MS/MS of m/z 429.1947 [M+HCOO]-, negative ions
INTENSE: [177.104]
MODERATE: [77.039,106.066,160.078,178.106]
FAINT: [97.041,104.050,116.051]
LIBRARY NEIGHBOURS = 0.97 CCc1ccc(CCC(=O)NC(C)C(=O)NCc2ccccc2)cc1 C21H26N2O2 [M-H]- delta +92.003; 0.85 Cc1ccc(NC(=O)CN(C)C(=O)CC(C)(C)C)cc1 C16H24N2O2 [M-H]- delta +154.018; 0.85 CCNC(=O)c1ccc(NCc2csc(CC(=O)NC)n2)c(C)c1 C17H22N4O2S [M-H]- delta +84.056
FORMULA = C21H25FN4O2
PRECURSOR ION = C22H26FN4O4-
GROUPS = amide; aniline nitrogen; urea; benzene ring; pyrrolidine; aryl fluoride
SMILES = CC(NC(=O)NC1CCN(c2ccccc2F)C1)C(=O)NCc1ccccc1
INSTRUMENT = Bruker timsTOF Pro 2
COLLISION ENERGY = 60 eV
CCS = 205.5
